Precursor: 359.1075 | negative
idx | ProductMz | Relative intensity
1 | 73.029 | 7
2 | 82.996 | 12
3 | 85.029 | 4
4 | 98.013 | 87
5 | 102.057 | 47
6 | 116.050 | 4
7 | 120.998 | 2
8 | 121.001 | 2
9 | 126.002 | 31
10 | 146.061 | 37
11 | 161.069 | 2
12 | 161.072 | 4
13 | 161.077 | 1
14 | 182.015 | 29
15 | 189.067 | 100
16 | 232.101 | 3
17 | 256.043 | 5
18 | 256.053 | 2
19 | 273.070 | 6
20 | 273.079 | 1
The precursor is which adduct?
[M-H]-
How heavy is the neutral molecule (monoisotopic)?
360.1144
Which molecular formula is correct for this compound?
C18H20N2O4S
Which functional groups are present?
carboxylic acid, amide, benzene ring, thiophene
Structure, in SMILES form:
CC(CNC(=O)C(Cc1ccccc1)NC(=O)c1cccs1)C(=O)O
MS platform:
Bruker timsTOF Pro 2
CE:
40 eV
CCS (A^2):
183.8
